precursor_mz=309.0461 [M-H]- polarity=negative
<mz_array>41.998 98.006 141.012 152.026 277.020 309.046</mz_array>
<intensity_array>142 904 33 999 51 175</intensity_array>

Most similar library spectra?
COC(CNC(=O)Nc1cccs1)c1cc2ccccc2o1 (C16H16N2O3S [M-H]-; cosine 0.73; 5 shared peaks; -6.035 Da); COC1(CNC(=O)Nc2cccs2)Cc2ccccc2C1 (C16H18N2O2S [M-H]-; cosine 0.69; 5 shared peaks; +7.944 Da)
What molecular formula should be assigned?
C14H15ClN2O2S
Which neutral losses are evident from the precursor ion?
CH4O (methanol) to 277.020
Structure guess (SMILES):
COC(CNC(=O)Nc1cccs1)c1ccccc1Cl
Which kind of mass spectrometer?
Orbitrap ID-X
Which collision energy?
20% (normalized)
